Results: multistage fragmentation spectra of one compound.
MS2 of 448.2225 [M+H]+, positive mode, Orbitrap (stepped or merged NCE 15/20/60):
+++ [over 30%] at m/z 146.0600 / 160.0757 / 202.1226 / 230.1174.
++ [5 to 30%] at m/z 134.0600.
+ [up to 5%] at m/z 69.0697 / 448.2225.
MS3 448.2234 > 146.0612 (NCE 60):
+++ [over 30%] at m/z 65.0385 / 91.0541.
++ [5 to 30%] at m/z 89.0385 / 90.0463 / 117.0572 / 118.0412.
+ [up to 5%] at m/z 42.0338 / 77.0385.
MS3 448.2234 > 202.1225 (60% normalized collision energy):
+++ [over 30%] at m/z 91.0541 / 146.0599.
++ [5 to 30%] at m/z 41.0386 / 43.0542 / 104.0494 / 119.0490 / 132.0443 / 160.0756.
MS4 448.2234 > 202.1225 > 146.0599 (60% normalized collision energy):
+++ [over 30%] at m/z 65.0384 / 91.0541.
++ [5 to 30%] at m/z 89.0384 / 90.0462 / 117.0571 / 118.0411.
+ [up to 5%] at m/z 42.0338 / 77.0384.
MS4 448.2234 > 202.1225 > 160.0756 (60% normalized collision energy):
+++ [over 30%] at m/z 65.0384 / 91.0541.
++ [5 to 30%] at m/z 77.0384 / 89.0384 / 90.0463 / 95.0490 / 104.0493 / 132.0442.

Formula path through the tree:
C26H30N3O4+ -(C13H14N2O3)-> C13H16NO+ -(C4H8)-> C9H8NO+
C26H30N3O4+ -(C13H14N2O3)-> C13H16NO+ -(C3H6)-> C10H10NO+
formula	C26H29N3O4
class	Organic acids and derivatives > Carboxylic acids and derivatives
smiles	N(C(=O)C(CC(C)C)N1Cc2ccccc2C1=O)C(Cc1c[nH]c2ccccc12)C(=O)OC
name	EiM08-03966
